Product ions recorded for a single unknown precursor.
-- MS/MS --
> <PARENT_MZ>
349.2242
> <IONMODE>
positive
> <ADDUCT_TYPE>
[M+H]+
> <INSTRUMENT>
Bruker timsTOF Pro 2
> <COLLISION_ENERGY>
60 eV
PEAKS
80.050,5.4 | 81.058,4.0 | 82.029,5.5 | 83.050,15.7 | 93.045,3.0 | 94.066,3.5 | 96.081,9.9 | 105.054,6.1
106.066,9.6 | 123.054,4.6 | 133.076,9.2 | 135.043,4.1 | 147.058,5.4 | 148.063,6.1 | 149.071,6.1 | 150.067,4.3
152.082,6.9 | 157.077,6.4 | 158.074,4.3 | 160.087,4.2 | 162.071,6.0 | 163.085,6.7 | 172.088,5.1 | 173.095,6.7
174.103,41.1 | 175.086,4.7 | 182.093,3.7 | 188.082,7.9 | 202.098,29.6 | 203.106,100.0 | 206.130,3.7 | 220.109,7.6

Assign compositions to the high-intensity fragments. 220.109 C11H14N3O2+; 202.098 C11H12N3O+; 188.082 C10H10N3O+; 174.103 C10H12N3+; 133.076 C8H9N2+; 106.066 C7H8N+; 96.081 C6H10N+; 83.050 C5H7O+. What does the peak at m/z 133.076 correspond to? C8H9N2+. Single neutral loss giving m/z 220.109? C7H15NO. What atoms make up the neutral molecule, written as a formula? C18H28N4O3. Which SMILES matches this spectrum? N1(c2cc(OC)nc(COC)n2)CC(NC(=O)C2CC2C)C(C)(C)C1.
